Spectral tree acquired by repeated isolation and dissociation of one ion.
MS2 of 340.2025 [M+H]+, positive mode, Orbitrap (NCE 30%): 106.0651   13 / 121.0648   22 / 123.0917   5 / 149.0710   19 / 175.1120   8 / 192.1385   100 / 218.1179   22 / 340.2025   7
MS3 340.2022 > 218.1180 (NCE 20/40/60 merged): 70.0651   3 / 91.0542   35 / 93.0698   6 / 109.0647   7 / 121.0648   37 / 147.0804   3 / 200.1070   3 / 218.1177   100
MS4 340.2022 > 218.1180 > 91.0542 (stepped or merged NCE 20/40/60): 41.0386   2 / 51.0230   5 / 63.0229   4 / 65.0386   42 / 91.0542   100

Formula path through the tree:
C20H26N3O2+ -(C7H10N2)-> C13H16NO2+ -(C6H9NO2)-> C7H7+
1. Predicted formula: C20H25N3O2
2. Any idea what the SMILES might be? c1ccc(CCNC(=O)N2CCCC2Cc2ccccc2OC)cn1
3. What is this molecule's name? 2-[(2-methoxyphenyl)methyl]-N-[2-(pyridin-3-yl)ethyl]pyrrolidine-1-carboxamide
